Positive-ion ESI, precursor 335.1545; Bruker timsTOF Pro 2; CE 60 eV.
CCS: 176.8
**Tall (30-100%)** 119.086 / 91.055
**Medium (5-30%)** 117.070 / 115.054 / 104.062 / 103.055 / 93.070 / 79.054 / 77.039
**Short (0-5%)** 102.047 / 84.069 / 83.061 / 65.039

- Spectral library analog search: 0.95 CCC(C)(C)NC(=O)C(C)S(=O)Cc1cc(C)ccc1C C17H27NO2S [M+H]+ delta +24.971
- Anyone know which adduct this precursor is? [M+H]+
- Chemical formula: C16H22N4O2S
- Calculated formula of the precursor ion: C16H23N4O2S+
- Ring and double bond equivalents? 8
- Annotated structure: Cc1cccc(CN2CCN(S(=O)(=O)c3cc[nH]n3)CC2)c1C
